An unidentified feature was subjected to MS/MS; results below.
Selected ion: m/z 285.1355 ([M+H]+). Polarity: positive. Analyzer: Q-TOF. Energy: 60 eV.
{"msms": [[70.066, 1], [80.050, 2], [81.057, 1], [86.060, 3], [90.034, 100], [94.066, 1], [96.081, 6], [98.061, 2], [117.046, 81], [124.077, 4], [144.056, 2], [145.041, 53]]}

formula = C15H16N4O2
smiles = O=C(c1cccc2cn[nH]c12)N1CC(N2CCCC2=O)C1
name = 1-[1-(1H-indazole-7-carbonyl)azetidin-3-yl]pyrrolidin-2-one
